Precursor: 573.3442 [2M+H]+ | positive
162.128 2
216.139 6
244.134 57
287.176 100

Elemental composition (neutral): C17H22N2O2. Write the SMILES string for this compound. C1CN(C(=O)C2CC(=O)N(C)C2)CC1Cc1ccccc1. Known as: 4-(3-benzylpyrrolidine-1-carbonyl)-1-methylpyrrolidin-2-one. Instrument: Bruker timsTOF Pro 2. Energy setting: 40 eV. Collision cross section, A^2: 237.9.
